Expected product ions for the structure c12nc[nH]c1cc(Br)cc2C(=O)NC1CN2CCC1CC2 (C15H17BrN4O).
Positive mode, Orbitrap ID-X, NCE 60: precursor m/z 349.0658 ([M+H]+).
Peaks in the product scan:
strong (>30%): 81.0695 82.0648 110.0961
medium (5-30%): 42.0337 55.0540 56.0492 68.0492 79.0539 93.0696 95.0726 127.1227 128.1067 221.9663 222.9506 349.0661
